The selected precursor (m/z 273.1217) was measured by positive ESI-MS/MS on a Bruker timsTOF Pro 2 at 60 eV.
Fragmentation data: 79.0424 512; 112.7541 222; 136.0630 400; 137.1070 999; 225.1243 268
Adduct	[M+Na]+
Formula	C13H18N2O3
Fragments	225.1243 C11H17N2O3+; 137.1070 C8H13N2+; 136.0630 C7H8N2O+; 79.0424 C5H5N+
Smiles	COc1cccnc1N(C)C(=O)C1CCCCO1
